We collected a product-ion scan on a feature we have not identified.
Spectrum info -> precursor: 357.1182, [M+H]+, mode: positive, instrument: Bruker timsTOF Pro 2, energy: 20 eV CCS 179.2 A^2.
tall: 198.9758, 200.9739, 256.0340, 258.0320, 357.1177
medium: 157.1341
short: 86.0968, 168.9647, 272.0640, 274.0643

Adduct [M+H]+ -> M = 357.1182 - 1.0073 = 356.1109 Da
Elemental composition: C16H25BrN2O2, +2.8 ppm, RDBE 5.
Fragment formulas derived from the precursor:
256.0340 C11H15BrNO+, loss of C5H11NO
198.9758 C8H8BrO+, loss of C8H18N2O
157.1341 C8H17N2O+, loss of C8H9BrO
Verdict: COc1ccc(Br)cc1CN(C)C(C)C(=O)NCC(C)C (formula C16H25BrN2O2).
